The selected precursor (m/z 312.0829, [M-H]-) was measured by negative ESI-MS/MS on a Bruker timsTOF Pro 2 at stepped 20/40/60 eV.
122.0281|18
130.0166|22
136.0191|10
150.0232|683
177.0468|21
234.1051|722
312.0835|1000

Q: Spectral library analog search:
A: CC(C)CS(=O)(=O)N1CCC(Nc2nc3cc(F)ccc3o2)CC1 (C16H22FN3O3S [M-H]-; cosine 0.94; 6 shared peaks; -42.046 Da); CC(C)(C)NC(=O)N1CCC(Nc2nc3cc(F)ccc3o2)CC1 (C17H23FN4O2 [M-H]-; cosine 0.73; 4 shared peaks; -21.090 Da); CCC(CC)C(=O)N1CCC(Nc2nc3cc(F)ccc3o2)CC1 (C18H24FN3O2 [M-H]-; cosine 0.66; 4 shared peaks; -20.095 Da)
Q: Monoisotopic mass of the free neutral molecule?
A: 313.0896
Q: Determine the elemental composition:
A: C13H16FN3O3S
Q: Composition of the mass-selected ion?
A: C13H15FN3O3S-
Q: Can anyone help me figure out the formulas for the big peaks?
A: 234.1051 C12H13FN3O-
Q: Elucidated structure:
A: CS(=O)(=O)N1CCC(Nc2nc3cc(F)ccc3o2)CC1
